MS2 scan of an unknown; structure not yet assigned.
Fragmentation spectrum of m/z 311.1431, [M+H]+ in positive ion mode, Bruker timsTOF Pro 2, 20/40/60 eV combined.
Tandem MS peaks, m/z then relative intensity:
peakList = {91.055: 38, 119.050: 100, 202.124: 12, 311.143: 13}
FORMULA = C15H22N2O3S
SMILES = Cc1ccc(C(=O)N2CCC(N(C)S(C)(=O)=O)CC2)cc1
NAME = N-methyl-N-[1-(4-methylbenzoyl)piperidin-4-yl]methanesulfonamide
